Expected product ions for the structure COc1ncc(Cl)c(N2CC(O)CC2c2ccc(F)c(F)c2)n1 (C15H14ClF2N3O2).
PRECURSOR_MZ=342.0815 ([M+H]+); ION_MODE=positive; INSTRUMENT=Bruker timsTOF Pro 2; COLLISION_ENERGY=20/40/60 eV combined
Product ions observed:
mz: 144.009 | abundance: 12; mz: 145.017 | abundance: 12 | annotation: C5H6ClN2O+; mz: 160.028 | abundance: 9 | annotation: C5H7ClN3O+; mz: 164.044 | abundance: 18 | annotation: C7H6N3O2+; mz: 173.036 | abundance: 16; mz: 202.038 | abundance: 58 | annotation: C7H9ClN3O2+; mz: 324.072 | abundance: 23 | annotation: C15H13ClF2N3O+; mz: 342.082 | abundance: 100 | annotation: C15H15ClF2N3O2+
